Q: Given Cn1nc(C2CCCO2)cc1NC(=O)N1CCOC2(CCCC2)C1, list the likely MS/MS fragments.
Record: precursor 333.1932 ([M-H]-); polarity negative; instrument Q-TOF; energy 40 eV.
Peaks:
81.035	13 C5H5O-,
83.051	42 C5H7O-,
110.097	10 C7H12N-,
140.108	8 C8H14NO-,
151.075	17 C9H11O2-,
166.099	100 C8H12N3O-,
192.079	15 C9H10N3O2-,
333.194	30 C17H25N4O3-
